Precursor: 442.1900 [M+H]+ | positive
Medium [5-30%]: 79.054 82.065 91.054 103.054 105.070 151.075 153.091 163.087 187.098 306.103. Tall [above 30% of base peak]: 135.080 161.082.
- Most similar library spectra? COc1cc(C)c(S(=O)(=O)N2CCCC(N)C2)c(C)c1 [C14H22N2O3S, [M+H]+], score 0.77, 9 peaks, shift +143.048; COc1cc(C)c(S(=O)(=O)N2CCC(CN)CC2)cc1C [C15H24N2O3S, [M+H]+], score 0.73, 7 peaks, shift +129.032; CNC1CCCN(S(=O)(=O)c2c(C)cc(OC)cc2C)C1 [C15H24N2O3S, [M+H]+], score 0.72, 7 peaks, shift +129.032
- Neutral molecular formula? C22H27N5O3S
- Structure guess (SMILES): COc1cc(C)c(S(=O)(=O)N2CCC(c3nnc4ccc(C5CC5)nn34)CC2)cc1C
- MS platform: Orbitrap ID-X
- Energy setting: 60% (normalized)
